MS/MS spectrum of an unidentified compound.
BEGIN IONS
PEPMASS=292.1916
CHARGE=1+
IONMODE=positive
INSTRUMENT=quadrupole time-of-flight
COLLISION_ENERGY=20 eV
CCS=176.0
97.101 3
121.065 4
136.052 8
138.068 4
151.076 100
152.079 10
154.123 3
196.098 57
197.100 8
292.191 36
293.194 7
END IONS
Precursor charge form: [M+H]+. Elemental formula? C17H25NO3. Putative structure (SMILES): c1(OC)cc(C)ccc1OCC(=O)NC1CCCCCC1.
